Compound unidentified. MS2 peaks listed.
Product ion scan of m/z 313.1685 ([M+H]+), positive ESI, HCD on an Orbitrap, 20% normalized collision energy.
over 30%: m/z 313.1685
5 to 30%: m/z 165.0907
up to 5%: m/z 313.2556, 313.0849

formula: C14H24N4O2S
rdbe: 5
smiles: Cc1nc(N2CCN(S(C)(=O)=O)CC2)cc(C(C)(C)C)n1
